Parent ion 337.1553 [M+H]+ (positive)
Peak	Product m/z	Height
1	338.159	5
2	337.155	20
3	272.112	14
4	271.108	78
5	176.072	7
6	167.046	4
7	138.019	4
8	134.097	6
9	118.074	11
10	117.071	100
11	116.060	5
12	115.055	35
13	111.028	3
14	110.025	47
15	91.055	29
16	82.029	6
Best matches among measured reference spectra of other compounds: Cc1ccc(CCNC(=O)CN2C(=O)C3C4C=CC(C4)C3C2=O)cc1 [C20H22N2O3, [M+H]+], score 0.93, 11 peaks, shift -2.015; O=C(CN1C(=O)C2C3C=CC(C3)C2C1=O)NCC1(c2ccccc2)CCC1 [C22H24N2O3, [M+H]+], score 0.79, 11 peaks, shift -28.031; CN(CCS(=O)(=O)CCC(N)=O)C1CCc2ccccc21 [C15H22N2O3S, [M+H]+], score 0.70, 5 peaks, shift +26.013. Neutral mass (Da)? 336.1474. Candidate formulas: C20H20N2O3 (+1.9 ppm), C8H20F4N8S (+3.7 ppm), C15H21ClN6O (+4.4 ppm), C18H17FN6 (-5.5 ppm); 52 CHNOPSFCl formulas within 10 ppm. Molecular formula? C20H20N2O3. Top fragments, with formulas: 271.108 C15H15N2O3+; 176.072 C10H10NO2+; 134.097 C9H12N+; 117.071 C9H9+; 115.055 C9H7+; 110.025 C5H4NO2+; 91.055 C7H7+; 82.029 C4H4NO+. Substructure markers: 91.055 = benzyl/tropylium. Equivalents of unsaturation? 12. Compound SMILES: O=C(CN1C(=O)C2C3C=CC(C3)C2C1=O)NCC1Cc2ccccc21. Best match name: N-({bicyclo[4.2.0]octa-1,3,5-trien-7-yl}methyl)-2-{3,5-dioxo-4-azatricyclo[5.2.1.0,2,6]dec-8-en-4-yl}acetamide. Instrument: Bruker timsTOF Pro 2. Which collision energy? 20/40/60 eV combined. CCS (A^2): 178.5.
